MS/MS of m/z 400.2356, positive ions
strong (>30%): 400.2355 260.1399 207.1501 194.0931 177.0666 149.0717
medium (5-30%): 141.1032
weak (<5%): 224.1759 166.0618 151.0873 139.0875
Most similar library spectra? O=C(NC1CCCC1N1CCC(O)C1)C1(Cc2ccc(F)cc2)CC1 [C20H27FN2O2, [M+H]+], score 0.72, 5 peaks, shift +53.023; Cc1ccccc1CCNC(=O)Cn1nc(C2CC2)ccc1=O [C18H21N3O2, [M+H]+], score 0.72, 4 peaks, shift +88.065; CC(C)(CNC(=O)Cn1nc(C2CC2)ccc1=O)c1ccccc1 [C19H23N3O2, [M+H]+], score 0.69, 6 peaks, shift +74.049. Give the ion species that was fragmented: [M+H]+. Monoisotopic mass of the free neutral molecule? 399.2270. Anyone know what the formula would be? C21H29N5O3. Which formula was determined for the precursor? C21H30N5O3+. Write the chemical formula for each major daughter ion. 260.1399 C14H18N3O2+; 207.1501 C12H19N2O+; 194.0931 C9H12N3O2+; 177.0666 C9H9N2O2+; 149.0717 C8H9N2O+. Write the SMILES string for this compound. O=C(NC1CCC(N2CCN3C(=O)CCC3C2)C1)c1cc(O)nc2c1CCCN2. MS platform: Bruker timsTOF Pro 2. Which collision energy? 40 eV. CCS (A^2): 202.0.
